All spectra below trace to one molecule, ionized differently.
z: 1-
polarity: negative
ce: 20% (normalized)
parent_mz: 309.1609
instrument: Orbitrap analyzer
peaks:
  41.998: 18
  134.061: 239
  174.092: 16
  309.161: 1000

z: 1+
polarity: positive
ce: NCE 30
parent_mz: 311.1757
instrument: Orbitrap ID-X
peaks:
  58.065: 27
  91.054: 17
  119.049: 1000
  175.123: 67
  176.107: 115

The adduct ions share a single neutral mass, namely 310.1682 from 309.1609 as [M-H]-, 310.1684 from 311.1757 as [M+H]+.
Formula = C19H22N2O2
Fragments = from the [M-H]- precursor, 134.061 C8H8NO-
Smiles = Cc1ccccc1C(=O)NCC(C)NC(=O)c1ccccc1C
